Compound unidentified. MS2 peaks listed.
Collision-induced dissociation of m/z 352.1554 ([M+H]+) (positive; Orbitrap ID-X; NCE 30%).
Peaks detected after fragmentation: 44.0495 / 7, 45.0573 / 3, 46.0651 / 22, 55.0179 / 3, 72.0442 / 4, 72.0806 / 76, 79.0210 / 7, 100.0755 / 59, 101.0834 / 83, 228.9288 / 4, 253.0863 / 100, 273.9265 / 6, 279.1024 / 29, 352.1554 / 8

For [M+H]+ the neutral molecule weighs 352.1554 - 1.0073 = 351.1481.
We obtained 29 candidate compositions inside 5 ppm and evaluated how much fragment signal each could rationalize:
C18H22FNO5 -0.2 ppm, 96%
C16H24F3NO2S +0.4 ppm, 97%
C14H21N7O2S +1.1 ppm, 97%
C21H21NO4 +3.0 ppm, 96%
C12H26N5O3PS -3.6 ppm, 97%
Parsimony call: C21H21NO4 (+3.0 ppm, RDBE 12) beats C14H21N7O2S, which covers the fragments equally but needs more heteroatom kinds.
What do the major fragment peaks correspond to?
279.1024 C18H15O3+, loss of C3H7NO
253.0863 C16H13O3+, loss of C5H9NO
101.0834 C5H11NO+, loss of C16H11O3
100.0755 C5H10NO+, loss of C16H12O3
72.0806 C4H10N+, loss of C17H12O4
72.0442 C3H6NO+, loss of C18H16O3
46.0651 C2H8N+, loss of C19H14O4
45.0573 C2H7N+, loss of C19H15O4
44.0495 C2H6N+, loss of C19H16O4
Annotated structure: IMT1 (C21H21NO4), c1ccc(-c2cc(=O)oc3cc(OC(C)C(=O)N(C)C)ccc23)c(C)c1
